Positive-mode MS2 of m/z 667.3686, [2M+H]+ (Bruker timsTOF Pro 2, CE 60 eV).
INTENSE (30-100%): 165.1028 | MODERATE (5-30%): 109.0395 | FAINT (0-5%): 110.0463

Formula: C16H23N5O3
Fragments: 165.1028 C9H13N2O+, 109.0395 C5H5N2O+
Groups: amide, morpholine, pyrazole
Smiles: CCCCn1ncc(C(=O)N2CCOCC2c2nnc(C)o2)c1C
